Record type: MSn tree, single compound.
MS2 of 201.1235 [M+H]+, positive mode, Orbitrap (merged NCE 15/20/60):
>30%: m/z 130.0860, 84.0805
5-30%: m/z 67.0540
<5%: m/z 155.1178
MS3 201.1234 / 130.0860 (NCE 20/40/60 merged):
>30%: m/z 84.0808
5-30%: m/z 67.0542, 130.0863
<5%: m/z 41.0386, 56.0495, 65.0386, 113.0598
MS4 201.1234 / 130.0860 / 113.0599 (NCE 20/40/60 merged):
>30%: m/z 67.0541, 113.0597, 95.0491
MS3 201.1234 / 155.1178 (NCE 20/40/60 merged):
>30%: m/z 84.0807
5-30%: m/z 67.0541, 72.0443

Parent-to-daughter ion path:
C9H17N2O3+, minus C3H5NO gives C6H12NO2+, minus H3N gives C6H9O2+
C9H17N2O3+, minus CH2O2 gives C8H15N2O+
1. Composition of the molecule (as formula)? C9H16N2O3
2. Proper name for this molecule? 1-[(ethylcarbamoyl)amino]cyclopentane-1-carboxylic acid
3. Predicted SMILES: CCNC(=O)NC1(C(=O)O)CCCC1
